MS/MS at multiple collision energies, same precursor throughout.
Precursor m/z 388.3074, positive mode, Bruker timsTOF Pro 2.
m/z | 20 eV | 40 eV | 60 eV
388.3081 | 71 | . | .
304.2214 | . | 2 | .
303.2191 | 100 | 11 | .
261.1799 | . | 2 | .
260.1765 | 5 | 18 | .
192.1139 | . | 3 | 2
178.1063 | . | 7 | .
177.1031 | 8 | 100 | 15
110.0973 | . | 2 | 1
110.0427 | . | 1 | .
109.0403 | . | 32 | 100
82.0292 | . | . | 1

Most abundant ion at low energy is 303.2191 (C17H27N4O+); at high energy it is 109.0403 (C5H5N2O+).
ADDUCT: [M+H]+
FORMULA: C22H37N5O
SMILES: Cc1c(C(=O)NCC2(N3CCCCC3)CCN(C)CC2)cnn1C1CCCC1
